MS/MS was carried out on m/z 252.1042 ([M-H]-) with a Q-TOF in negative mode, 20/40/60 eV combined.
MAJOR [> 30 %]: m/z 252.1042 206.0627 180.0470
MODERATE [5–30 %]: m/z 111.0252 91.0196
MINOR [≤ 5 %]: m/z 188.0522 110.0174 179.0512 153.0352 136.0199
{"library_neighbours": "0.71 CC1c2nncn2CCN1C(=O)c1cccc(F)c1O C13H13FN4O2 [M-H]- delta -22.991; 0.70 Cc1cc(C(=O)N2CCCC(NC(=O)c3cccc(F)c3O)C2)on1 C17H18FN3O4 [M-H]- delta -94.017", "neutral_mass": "253.1114", "formula": "C13H16FNO3", "fragments": "206.0627 C11H9FNO2-; 188.0522 C11H7FNO-; 180.0470 C9H7FNO2-; 111.0252 C6H4FO-; 110.0174 C6H3FO-", "neutral_losses": "C2H6O (ethanol) to 206.0627", "rdbe": "6", "smiles": "CCOC1CC(NC(=O)c2ccc(F)cc2O)C1", "name": "4-fluoro-2-hydroxy-N-[(1s,3s)-3-ethoxycyclobutyl]benzamide"}
